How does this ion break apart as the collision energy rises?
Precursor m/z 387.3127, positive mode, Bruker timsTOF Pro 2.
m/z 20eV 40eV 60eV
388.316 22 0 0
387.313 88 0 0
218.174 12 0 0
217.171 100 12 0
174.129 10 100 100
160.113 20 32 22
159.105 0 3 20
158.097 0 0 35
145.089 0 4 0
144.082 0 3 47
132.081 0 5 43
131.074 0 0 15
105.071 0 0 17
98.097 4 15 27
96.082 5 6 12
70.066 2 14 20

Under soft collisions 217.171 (C14H21N2+) leads; under hard collisions 174.129 (C12H16N+) leads.
What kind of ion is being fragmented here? [M+H]+
Major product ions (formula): 217.171 C14H21N2+, 174.129 C12H16N+, 160.113 C11H14N+, 159.105 C11H13N+, 158.097 C11H12N+, 144.082 C10H10N+, 132.081 C9H10N+, 131.074 C9H9N+
Top-ranked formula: C23H38N4O
Which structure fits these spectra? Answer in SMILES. CCCNC(=O)C1CCCN(Cc2ccccc2N(C)C2CCN(C)CC2)C1
Molecule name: 1-({2-[methyl(1-methylpiperidin-4-yl)amino]phenyl}methyl)-N-propylpiperidine-3-carboxamide
